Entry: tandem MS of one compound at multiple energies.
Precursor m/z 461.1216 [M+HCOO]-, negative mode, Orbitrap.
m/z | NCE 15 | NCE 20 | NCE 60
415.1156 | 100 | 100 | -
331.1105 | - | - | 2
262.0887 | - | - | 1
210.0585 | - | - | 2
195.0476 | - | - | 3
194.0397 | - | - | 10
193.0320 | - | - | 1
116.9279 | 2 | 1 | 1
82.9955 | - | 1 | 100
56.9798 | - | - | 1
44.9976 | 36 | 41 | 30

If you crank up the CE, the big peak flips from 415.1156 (C21H23N2O3S2-) to 82.9955 (C4H3S-).
Major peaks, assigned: 415.1156 C21H23N2O3S2-; 194.0397 C10H10O2S-; 82.9955 C4H3S-
Empirical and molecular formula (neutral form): C21H24N2O3S2
Which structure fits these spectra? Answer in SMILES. O=C(NC1CC2CC1CN2S(=O)(=O)c1ccc2c(c1)CCCC2)c1cccs1
